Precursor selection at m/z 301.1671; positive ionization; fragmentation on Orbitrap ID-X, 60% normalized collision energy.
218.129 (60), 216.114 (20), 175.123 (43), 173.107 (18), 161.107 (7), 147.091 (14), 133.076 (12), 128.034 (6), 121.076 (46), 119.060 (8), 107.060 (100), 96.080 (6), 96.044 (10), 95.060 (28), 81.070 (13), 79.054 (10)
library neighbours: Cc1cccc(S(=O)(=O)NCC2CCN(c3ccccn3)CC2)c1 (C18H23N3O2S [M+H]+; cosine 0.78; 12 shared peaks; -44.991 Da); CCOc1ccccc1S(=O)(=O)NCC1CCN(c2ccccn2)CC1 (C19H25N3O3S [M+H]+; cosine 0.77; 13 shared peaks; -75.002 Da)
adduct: [M+H]+
candidate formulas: C9H20N10S (+1.7 ppm), C15H25ClN2O2 (-2.1 ppm), C16H20N4O2 (+4.0 ppm), C8H25ClN8S (-4.4 ppm), C12H25FO7 (+4.6 ppm); 11 CHNOPSFCl formulas within 5 ppm
formula: C16H20N4O2
fragments: 218.129 C12H16N3O+, 175.123 C11H15N2+, 121.076 C7H9N2+, 107.060 C6H7N2+, 95.060 C5H7N2+
groups: amide, pyridine, piperidine
smiles: Cc1cc(C(=O)NCC2CCN(c3ccccn3)CC2)no1
